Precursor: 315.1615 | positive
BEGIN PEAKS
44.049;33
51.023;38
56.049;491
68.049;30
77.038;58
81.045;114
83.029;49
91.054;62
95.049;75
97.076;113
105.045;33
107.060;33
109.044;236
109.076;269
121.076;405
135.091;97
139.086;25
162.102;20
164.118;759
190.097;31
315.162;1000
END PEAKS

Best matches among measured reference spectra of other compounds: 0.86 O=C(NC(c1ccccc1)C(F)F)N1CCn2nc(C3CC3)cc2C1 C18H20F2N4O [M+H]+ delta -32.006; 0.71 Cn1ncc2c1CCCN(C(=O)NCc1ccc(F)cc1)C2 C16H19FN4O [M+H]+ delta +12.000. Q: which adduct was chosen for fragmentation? [M+H]+. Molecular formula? C17H19FN4O. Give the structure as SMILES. O=C(NCc1ccc(F)cc1)N1CCn2nc(C3CC3)cc2C1. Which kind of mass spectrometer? Orbitrap ID-X, MSn scans merged into one pseudo-MS2. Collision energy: NCE 20/30/40/45/60 merged.
